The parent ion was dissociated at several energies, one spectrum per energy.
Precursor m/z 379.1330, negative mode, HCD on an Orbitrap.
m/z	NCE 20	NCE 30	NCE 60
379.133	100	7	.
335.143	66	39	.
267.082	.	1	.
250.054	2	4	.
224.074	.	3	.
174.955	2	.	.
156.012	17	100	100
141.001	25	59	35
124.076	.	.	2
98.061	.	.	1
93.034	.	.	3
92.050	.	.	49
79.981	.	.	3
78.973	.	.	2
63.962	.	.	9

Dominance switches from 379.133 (C18H23N2O5S-) to 156.012 (C6H6NO2S-) across the collision energy range.
- Adduct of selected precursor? [M-H]-
- Fragment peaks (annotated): 335.143 C17H23N2O3S-; 156.012 C6H6NO2S-; 141.001 C6H5O2S-; 92.050 C6H6N-
- Proposed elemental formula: C18H24N2O5S
- Assigned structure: C=CCC(C)NC(=O)C1CCN(S(=O)(=O)c2ccc(C(=O)O)cc2)CC1
